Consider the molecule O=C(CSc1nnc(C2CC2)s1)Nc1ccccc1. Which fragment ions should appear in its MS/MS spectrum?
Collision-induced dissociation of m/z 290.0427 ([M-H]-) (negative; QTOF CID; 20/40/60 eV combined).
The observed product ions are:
peaks = {156.990: (999, "C5H5N2S2-"), 216.060: 717, 117.046: 555, 290.041: (63, "C13H12N3OS2-"), 171.005: (39, "C6H7N2S2-"), 89.948: 38}
